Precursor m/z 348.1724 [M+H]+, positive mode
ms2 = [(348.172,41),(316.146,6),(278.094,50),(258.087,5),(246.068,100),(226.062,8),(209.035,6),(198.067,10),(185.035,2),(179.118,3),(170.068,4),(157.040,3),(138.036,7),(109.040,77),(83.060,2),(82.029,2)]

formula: C18H22FN3O3
fragments: 278.094 C13H13FN3O3+, 246.068 C12H9FN3O2+, 109.040 C5H5N2O+
smiles: CCC(CC)n1ncc(C(=O)Nc2cccc(C(=O)OC)c2F)c1C
instrument: Bruker timsTOF Pro 2
collision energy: 20/40/60 eV combined
ccs: 181.0
